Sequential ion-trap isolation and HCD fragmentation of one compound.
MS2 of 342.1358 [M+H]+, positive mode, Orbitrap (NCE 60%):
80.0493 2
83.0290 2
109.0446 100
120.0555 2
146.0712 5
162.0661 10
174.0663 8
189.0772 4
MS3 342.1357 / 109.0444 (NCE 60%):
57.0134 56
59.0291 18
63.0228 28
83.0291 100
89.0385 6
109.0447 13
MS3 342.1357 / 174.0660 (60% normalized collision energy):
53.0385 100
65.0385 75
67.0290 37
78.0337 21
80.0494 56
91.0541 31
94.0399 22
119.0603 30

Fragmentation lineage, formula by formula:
C17H17FN5O2+, minus C10H11N5O2 gives C7H6F+
C17H17FN5O2+, minus C8H9FN2O gives C9H8N3O+
FORMULA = C17H16FN5O2
SMILES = O=C(NCc1ccc(F)cc1)N1CCc2nc3cc[nH]n3c(=O)c2C1
